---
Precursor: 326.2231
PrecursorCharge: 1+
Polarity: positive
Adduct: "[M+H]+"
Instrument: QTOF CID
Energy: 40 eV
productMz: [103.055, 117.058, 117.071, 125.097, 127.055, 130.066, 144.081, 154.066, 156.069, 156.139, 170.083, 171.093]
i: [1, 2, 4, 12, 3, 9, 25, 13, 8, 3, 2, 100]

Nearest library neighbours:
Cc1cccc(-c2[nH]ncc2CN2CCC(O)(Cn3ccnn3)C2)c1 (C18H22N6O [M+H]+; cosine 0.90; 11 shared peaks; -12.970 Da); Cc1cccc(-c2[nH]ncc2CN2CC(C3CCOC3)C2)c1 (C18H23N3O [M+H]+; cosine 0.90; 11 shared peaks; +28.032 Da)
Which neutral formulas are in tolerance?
C12H29ClFN7 (+0.4 ppm), C20H27N3O (+1.3 ppm), C17H28FN3O2 (-2.3 ppm), C14H29F2N3O3 (-5.8 ppm), C17H31N3OS (-9.1 ppm); 16 CHNOPSFCl formulas within 10 ppm
Give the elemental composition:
C20H27N3O
Annotated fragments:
171.093 C11H11N2+, 154.066 C11H8N+, 125.097 C8H13O+
Proposed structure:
Cc1cccc(-c2[nH]ncc2CN(C)C2C3CCOC3C2(C)C)c1
